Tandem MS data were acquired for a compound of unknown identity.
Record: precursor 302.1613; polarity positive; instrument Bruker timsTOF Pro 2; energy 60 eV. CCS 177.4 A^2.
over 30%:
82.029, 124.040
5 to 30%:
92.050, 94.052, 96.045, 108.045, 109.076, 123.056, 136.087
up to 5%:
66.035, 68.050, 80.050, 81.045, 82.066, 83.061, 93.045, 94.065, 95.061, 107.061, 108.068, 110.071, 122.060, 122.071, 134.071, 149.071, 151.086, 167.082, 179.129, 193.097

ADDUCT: [M+H]+
NEUTRAL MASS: 301.1539
PRECURSOR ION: C15H20N5O2+
FRAGMENTS: 136.087 C7H10N3+; 124.040 C6H6NO2+; 123.056 C6H7N2O+; 109.076 C6H9N2+; 108.045 C6H6NO+; 96.045 C5H6NO+; 94.052 C5H6N2+; 82.029 C4H4NO+
FORMULA: C15H19N5O2
RDBE: 9
GROUPS: amide; aniline nitrogen; piperazine; pyrimidine
SMILES: Cc1cc(N2CCN(C(=O)c3nc(C)oc3C)CC2)ncn1
